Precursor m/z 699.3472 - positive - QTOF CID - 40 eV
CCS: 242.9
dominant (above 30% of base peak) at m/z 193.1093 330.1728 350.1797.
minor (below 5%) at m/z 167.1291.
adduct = [2M+H]+
formula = C17H21F2N5O
fragments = 330.1728 C17H21FN5O+; 167.1291 C8H15N4+
groups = urea; benzene ring; piperidine
smiles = Cn1cnnc1C1CCN(C(=O)NCc2ccc(C(F)F)cc2)CC1
